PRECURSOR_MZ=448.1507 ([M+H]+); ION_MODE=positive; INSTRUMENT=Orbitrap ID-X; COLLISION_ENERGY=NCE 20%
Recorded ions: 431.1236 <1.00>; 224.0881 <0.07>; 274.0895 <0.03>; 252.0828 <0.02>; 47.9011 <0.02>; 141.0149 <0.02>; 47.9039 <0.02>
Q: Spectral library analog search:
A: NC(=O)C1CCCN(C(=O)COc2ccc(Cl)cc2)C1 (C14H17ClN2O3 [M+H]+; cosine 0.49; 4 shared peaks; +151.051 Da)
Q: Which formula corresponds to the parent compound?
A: C22H23F2N3O3S
Q: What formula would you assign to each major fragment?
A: 431.1236 C22H21F2N2O3S+; 274.0895 C15H16NO2S+; 224.0881 C12H12F2NO+
Q: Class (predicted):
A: Benzene and substituted derivatives / Benzoyl derivatives
Q: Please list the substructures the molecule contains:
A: amide; benzene ring; piperidine; thiophene; aryl fluoride
Q: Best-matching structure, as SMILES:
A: NC(=O)c1c(NC(=O)C2CCCN(C(=O)c3cc(F)cc(F)c3)C2)sc2c1CCCC2
Q: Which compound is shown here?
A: N-(3-carbamoyl-4,5,6,7-tetrahydro-1-benzothiophen-2-yl)-1-(3,5-difluorobenzoyl)piperidine-3-carboxamide
